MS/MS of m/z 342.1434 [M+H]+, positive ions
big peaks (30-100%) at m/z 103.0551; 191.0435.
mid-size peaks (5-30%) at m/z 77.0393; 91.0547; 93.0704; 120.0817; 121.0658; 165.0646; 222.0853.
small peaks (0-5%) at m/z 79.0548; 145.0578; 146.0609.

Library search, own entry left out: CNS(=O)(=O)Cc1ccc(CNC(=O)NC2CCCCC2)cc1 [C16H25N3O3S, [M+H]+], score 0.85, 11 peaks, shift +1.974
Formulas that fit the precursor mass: C16H18F3N3O2 (+3.0 ppm), C9H15F4N9O (+7.5 ppm), C19H15N7 (-8.1 ppm), C16H24ClN3OS (+9.6 ppm); 55 CHNOPSFCl formulas within 10 ppm
Write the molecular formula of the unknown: C16H18F3N3O2
Peak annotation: 222.0853 C8H11F3N3O+, 191.0435 C7H6F3N2O+, 165.0646 C6H8F3N2+, 93.0704 C7H9+, 91.0547 C7H7+
Any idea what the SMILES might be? Cc1nn(CC(F)(F)F)cc1C(=O)N(C)C(CO)c1ccccc1
MS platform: Bruker timsTOF Pro 2
CE: 40 eV
CCS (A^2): 175.5
